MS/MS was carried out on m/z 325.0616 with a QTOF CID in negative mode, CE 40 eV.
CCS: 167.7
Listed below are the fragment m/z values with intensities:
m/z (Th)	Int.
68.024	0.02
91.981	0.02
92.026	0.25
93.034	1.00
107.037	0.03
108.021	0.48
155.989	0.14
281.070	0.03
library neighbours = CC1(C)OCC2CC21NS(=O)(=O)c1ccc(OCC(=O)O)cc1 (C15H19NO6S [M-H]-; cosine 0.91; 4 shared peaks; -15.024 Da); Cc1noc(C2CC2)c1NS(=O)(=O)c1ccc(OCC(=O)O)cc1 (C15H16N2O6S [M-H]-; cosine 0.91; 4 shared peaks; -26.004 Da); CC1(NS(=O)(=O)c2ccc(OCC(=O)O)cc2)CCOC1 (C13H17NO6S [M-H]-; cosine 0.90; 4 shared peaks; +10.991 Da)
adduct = [M-H]-
formula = C12H14N4O5S
smiles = O=C(O)c1cc(S(=O)(=O)NCCCn2cncn2)ccc1O
